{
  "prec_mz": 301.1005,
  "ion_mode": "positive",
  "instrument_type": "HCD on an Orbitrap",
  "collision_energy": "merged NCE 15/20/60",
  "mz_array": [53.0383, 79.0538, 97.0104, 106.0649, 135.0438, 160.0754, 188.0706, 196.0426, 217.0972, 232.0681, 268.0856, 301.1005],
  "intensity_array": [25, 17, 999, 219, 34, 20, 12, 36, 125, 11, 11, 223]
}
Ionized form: [M+H]+. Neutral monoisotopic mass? 300.0932. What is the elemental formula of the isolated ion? C16H17N2O2S+. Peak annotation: 217.0972 C12H13N2O2+, 106.0649 C7H8N+, 97.0104 C5H5S+. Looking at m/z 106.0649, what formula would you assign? C7H8N+. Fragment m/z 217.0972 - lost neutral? C4H4S. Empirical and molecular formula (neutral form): C16H16N2O2S. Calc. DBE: 10. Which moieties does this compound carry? amide, lactam, benzene ring, thiophene. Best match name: 5-oxo-1-phenyl-N-(thiophen-2-ylmethyl)pyrrolidine-3-carboxamide. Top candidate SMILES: O=C(NCc1cccs1)C1CC(=O)N(c2ccccc2)C1.
